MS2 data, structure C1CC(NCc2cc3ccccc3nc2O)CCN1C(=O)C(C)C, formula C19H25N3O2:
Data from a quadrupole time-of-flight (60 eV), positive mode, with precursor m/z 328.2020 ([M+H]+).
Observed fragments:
<masses>77.0388 103.0545 115.0545 128.0499 130.0655 132.0454 156.0452 158.0605</masses>
<heights>5.9 21.4 11.9 10.3 100.0 2.5 2.7 26.3</heights>
<label>"C6H5+" "" "" "C9H6N+" "C9H8N+" "" "C10H6NO+" "C10H8NO+"</label>
CCS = 181.6
